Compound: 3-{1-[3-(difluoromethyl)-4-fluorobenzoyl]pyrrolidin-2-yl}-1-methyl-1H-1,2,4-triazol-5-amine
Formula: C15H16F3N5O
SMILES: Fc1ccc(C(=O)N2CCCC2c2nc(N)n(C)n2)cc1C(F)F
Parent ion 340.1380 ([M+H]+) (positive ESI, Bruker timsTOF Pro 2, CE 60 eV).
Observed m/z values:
# tall [30-100%]
173.0225 [C8H4F3O+] / 145.0263 [C7H4F3+]
# medium [5-30%]
151.0982 [C7H11N4+] / 135.0671 / 125.0201 [C7H3F2+] / 111.0669 [C4H7N4+] / 95.0609 / 78.0342 [C5H4N+]
